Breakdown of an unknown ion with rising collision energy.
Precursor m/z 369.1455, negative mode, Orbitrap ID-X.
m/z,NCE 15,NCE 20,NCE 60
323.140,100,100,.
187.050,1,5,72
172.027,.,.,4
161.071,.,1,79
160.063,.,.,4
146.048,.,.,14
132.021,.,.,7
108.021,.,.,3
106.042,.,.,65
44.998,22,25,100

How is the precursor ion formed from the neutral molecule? [M+HCOO]-
Base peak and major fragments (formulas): 323.140 C19H19N2O3-; 187.050 C10H7N2O2-; 161.071 C9H9N2O-; 146.048 C8H6N2O-; 106.042 C7H6O-
Composition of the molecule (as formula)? C19H20N2O3
Putative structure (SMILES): CCOc1ccc(CC(=O)Nc2ccc3c(c2)CC(=O)N3C)cc1
